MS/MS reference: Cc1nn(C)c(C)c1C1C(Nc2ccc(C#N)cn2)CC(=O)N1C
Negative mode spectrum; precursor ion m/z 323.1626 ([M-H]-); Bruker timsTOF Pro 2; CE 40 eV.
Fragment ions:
big peaks [30-100%]: 118.0414 | mid-size peaks [5-30%]: 91.0309, 132.0579
CCS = 189.2
